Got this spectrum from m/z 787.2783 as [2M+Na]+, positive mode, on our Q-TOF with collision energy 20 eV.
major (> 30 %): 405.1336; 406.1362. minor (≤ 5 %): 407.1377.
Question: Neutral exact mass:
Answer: 382.1441
Question: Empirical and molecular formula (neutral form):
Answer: C20H19FN4O3
Question: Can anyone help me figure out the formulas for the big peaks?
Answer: 405.1336 C20H19FN4NaO3+
